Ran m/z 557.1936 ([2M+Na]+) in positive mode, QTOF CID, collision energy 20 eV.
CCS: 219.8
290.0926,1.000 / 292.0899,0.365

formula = C14H18ClNO2
